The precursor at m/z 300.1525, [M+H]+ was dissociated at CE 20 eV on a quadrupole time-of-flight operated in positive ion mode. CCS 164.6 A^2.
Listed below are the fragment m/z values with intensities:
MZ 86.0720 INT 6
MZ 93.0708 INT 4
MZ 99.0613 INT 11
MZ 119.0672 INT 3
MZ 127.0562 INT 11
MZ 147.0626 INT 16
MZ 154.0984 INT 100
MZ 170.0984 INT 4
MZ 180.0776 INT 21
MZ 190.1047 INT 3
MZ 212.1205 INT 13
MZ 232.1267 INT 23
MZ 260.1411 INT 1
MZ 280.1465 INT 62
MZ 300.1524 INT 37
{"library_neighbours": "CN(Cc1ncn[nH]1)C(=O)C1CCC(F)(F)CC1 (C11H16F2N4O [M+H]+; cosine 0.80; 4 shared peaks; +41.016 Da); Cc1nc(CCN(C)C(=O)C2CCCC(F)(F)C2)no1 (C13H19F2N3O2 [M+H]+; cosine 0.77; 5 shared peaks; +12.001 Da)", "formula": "C14H19F2N3O2", "smiles": "CN(Cc1noc(C2CC2)n1)C(=O)C1CCCCC1(F)F"}
